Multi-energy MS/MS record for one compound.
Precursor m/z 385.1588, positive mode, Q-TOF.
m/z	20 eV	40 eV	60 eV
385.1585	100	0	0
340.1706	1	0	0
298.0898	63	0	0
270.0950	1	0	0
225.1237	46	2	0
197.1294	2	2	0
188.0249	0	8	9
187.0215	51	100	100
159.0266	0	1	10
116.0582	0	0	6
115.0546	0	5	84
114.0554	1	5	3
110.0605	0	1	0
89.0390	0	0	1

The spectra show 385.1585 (C21H25N2O3S+) as the strongest signal at low energy, with 187.0215 (C11H7OS+) taking its place at high energy.
{"adduct": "[M+H]+", "fragments": "298.0898 C17H16NO2S+, 225.1237 C11H17N2O3+, 187.0215 C11H7OS+, 159.0266 C10H7S+", "formula": "C21H24N2O3S", "smiles": "O=C(c1ccc(-c2ccccc2)s1)N1CCCC(C(=O)N2CCOCC2)C1"}
